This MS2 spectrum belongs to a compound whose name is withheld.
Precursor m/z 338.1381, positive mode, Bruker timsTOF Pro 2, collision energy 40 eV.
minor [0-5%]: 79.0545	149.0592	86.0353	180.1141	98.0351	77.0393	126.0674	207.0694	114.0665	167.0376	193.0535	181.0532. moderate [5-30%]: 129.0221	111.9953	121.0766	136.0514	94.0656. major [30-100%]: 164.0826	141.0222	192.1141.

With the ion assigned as [M+H]+, the free molecule has mass 338.1381 - 1.0073 = 337.1308.
Within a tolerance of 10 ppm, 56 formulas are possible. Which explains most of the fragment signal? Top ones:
C10H17F2N7O4 -0.5 ppm, 100%
C15H20ClN5O2 +0.8 ppm, 100%
C14H20N5O3P +1.3 ppm, 100%
C13H16FN7O3 +2.8 ppm, 100%
C11H18F3N7S +3.5 ppm, 100%
Tie-break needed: C15H20ClN5O2 = C10H17F2N7O4 on fragment coverage. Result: C15H20ClN5O2 (+0.8 ppm, RDBE 8).
Fragments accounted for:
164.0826 C8H10N3O+, loss of C7H11ClN2O
141.0222 C6H6ClN2+, loss of C9H15N3O2
129.0221 C5H6ClN2+, loss of C10H15N3O2
121.0766 C7H9N2+, loss of C8H12ClN3O2
111.9953 C5H3ClN+, loss of C10H18N4O2
Substructure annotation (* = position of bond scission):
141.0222 *CNc1ccc(Cl)cn1
129.0221 *Nc1ccc(Cl)cn1
111.9953 *c1ccc(Cl)cn1
Annotation: CCn1c(C2CC(O)C(CNc3ccc(Cl)cn3)C2)n[nH]c1=O, C15H20ClN5O2
